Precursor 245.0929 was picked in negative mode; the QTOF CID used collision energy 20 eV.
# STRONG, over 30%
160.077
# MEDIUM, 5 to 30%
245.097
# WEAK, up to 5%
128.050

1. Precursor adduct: [M-H]-
2. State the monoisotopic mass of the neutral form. 246.1004
3. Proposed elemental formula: C13H14N2O3
4. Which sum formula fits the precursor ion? C13H13N2O3-
5. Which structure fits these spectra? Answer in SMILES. c1(C)cc(C(=O)Nc2cccc(COC)c2)on1
